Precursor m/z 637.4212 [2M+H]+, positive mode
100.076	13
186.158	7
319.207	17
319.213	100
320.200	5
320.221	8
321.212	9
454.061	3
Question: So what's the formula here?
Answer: C17H26N4O2
Question: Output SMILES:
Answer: c1cncc(C(C)C(=O)N2CCN(C(=O)N(CC)CC)CC2)c1
Question: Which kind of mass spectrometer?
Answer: Bruker timsTOF Pro 2
Question: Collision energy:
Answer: 40 eV
Question: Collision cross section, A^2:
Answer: 244.2
